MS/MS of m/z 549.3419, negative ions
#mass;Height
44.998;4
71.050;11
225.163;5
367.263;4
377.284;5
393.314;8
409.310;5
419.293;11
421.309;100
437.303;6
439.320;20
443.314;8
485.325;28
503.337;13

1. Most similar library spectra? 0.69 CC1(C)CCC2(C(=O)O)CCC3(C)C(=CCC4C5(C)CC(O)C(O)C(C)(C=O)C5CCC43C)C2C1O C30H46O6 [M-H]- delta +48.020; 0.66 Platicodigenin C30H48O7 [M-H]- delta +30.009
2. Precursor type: [M+HCOO]-
3. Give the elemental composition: C30H48O6
4. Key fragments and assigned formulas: 503.337 C30H47O6-, 485.325 C30H45O5-, 439.320 C29H43O3-, 421.309 C29H41O2-, 419.293 C29H39O2-
5. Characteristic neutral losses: CH2O2 (formic acid from the adduct) to 503.337
6. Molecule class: Triterpenoids
7. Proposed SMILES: CC1CCC2(C(=O)O)CCC3(C)C(=CCC4C5(C)C(O)C(O)C(O)C(C)(C)C5CCC43C)C2C1(C)O
8. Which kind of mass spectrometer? Orbitrap ID-X
9. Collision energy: NCE 60%
